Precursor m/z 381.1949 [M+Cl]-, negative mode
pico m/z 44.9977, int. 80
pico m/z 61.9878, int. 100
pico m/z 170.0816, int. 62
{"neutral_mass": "346.2256", "candidate_formulas": "C18H32F2N2S (+0.2 ppm), C20H30N2O3 (-0.4 ppm), C15H31ClN6O (+2.1 ppm), C17H31FN2O4 (-3.7 ppm), C20H33ClF2 (+4.7 ppm); 10 CHNOPSFCl formulas within 5 ppm", "formula": "C20H30N2O3", "smiles": "CC1CN(C(=O)NCC2(c3ccccc3)CCOCC2)CC(C)(C)O1", "instrument": "Orbitrap ID-X", "collision_energy": "NCE 20"}
